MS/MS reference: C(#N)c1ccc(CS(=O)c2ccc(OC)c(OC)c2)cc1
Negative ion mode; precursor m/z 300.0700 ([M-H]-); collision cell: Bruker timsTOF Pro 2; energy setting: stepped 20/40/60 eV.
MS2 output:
- S [> 30 %]: 134.0062	162.0019	222.0561	237.0790	252.0128	300.0692
- M [5–30 %]: 102.0344	132.9984	194.0605	224.0193	252.1025
- W [≤ 5 %]: 266.0285
